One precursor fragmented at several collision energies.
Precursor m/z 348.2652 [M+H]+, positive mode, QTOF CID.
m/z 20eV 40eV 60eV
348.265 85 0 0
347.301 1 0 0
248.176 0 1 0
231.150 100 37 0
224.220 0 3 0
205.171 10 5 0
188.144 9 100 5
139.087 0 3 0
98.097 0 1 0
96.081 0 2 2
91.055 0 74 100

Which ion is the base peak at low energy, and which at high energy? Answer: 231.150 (C14H19N2O+) and 91.055 (C7H7+), respectively.
{"fragments": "231.150 C14H19N2O+; 188.144 C13H18N+; 91.055 C7H7+", "formula": "C20H33N3O2", "smiles": "CC(C)C(C)(CO)NC(=O)NCC1CCN(Cc2ccccc2)CC1"}
